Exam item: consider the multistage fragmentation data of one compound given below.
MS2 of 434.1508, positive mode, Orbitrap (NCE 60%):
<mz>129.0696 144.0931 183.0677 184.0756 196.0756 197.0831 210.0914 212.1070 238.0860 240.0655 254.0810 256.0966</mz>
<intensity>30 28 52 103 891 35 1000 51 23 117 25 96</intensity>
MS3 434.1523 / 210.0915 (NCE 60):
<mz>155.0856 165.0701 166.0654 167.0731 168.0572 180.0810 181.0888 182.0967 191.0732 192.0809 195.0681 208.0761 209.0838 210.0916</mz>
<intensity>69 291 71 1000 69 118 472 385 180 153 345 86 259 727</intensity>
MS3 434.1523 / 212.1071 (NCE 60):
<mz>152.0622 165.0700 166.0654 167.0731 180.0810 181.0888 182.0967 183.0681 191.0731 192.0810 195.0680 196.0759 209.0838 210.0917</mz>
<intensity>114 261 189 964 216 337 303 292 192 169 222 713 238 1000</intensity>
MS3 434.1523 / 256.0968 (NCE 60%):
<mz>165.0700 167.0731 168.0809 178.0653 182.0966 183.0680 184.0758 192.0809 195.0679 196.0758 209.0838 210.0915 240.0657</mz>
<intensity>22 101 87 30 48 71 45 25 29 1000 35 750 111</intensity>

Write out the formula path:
C26H25ClNO3+, minus C12H13ClO2 gives C14H12NO+
C26H25ClNO3+, minus C12H11ClO2 gives C14H14NO+
C26H25ClNO3+, minus C11H11Cl gives C15H14NO3+
Adduct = [M+H]+
Formula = C26H24ClNO3
Smiles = c1(OC(C)c2c(Cl)cccc2C2CC2)ccc2ncc(C=CC(=O)O)c(C3CC3)c2c1
